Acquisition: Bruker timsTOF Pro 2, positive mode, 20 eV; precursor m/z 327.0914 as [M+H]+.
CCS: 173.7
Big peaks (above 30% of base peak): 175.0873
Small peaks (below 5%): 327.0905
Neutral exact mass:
326.0837
Q: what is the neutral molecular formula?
C16H14N4O2S
Fragment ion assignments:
175.0873 C10H11N2O+
Annotated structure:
O=C1NCCN(Cc2nc(-c3cccs3)no2)c2ccccc21
Compound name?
1-{[3-(thiophen-2-yl)-1,2,4-oxadiazol-5-yl]methyl}-2,3,4,5-tetrahydro-1H-1,4-benzodiazepin-5-one
